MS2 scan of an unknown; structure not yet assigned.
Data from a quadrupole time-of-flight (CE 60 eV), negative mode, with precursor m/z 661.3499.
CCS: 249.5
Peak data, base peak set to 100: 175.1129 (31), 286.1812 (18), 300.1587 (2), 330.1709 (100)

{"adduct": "[2M-H]-", "formula": "C19H25NO4", "smiles": "COc1cccc(C2(C(=O)N3CCC(C)(C(=O)O)C3)CCCC2)c1", "name": "1-[1-(3-methoxyphenyl)cyclopentanecarbonyl]-3-methylpyrrolidine-3-carboxylic acid"}
